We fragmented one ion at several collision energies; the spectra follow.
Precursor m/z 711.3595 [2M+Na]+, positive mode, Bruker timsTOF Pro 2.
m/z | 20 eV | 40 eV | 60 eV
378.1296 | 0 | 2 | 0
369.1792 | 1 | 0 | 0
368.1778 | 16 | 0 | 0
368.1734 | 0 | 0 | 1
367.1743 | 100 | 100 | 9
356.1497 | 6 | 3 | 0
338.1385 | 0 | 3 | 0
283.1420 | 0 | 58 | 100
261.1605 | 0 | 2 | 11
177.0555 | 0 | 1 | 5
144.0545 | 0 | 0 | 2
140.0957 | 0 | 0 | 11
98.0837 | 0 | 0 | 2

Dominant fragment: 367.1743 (C18H24N4NaO3+) at low energy, 283.1420 (C15H20N2NaO2+) at high energy.
1. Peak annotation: 367.1743 C18H24N4NaO3+, 283.1420 C15H20N2NaO2+, 261.1605 C15H21N2O2+
2. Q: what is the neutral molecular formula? C18H24N4O3
3. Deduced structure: Cc1noc(C2CN(C(=O)COc3ccc(C)c(C)c3)CCN2C)n1
